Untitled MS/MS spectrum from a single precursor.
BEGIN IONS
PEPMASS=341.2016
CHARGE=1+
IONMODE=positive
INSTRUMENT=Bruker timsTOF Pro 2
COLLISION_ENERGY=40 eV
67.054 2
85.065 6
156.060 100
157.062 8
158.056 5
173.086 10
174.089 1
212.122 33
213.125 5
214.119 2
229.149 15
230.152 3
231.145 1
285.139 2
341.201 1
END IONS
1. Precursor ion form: [M+H]+
2. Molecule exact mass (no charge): 340.1933
3. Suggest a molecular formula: C16H28N4O2S
4. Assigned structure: CSc1nnc(CCCNC(=O)C2CCOCC2)n1CC(C)C
